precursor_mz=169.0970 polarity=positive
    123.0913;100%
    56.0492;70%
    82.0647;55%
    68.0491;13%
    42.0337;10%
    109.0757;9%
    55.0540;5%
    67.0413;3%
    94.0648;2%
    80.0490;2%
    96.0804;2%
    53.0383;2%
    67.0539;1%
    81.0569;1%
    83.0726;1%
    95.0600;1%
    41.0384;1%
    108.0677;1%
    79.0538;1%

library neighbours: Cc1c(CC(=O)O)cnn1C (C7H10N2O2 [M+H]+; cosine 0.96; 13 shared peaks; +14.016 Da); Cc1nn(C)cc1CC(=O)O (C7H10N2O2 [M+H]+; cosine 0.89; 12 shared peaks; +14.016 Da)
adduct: [M+H]+
neutral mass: 168.0899
candidate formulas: C8H12N2O2 (-0.9 ppm)
formula: C8H12N2O2
precursor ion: C8H13N2O2+
fragments: 123.0913 C7H11N2+; 109.0757 C6H9N2+
smiles: C(C(=O)O)c1c(C)nn(C)c1C
instrument: Orbitrap ID-X
collision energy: 60% (normalized)
